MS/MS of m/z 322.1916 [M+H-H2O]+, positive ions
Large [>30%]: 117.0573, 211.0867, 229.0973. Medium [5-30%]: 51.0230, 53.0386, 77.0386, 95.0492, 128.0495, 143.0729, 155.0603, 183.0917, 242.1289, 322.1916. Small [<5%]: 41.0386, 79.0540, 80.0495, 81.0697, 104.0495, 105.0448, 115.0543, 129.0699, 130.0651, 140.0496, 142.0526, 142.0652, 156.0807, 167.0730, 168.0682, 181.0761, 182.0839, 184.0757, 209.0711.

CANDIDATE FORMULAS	C11H27FN7O2P (+0.3 ppm), C20H25N3O2 (+0.6 ppm), C13H25N9S (-1.4 ppm), C15H26ClN7 (+3.1 ppm); 15 CHNOPSFCl formulas within 5 ppm
FORMULA	C20H25N3O2
SMILES	CN(CC1(O)CCCC1)C(=O)c1nn(-c2ccccc2)c2c1CCC2
INSTRUMENT	Orbitrap ID-X, MSn scans merged into one pseudo-MS2
COLLISION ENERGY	NCE 20/30/40/60 merged
